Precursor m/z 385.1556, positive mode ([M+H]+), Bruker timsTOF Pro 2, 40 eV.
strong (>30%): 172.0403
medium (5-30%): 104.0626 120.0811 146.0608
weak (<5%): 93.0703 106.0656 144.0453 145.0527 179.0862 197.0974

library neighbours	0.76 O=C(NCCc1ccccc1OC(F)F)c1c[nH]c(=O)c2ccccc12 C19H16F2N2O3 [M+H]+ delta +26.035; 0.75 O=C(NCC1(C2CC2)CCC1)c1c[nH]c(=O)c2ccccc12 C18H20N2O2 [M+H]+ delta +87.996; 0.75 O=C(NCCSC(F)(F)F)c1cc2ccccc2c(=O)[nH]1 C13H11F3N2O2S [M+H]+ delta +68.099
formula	C24H20N2O3
rdbe	16
smiles	c1cccc(OCc2ccc(CNC(=O)c3c[nH]c(=O)c4ccccc34)cc2)c1
